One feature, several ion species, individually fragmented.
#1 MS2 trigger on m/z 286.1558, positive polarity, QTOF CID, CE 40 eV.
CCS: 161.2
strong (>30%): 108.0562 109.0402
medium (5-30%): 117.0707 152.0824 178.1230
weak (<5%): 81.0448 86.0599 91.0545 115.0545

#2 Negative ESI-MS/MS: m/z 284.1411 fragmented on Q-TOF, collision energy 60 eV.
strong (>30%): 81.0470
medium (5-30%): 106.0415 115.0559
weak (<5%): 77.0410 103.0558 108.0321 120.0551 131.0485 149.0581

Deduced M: 285.1485 from 286.1558 as [M+H]+, 285.1484 from 284.1411 as [M-H]-.
Formula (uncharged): C16H19N3O2. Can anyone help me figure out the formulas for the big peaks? from the [M-H]- precursor, 131.0485 C9H7O-; 115.0559 C9H7-; 106.0415 C5H4N3-; 81.0470 C4H5N2-; 77.0410 C6H5-. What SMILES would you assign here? Cc1c[nH]nc1C(=O)N1CCOCC1Cc1ccccc1. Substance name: 3-benzyl-4-(4-methyl-1H-pyrazole-3-carbonyl)morpholine.
